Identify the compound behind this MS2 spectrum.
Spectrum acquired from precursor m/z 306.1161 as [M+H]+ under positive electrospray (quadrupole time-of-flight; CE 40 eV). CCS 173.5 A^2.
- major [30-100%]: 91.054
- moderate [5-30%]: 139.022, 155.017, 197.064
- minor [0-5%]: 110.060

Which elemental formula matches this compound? C16H19NO3S
Enter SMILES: c1ccc(C)cc1S(=O)(=O)CCCOc1ccc(C)nc1
Putative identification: 2-methyl-5-[3-(3-methylbenzenesulfonyl)propoxy]pyridine
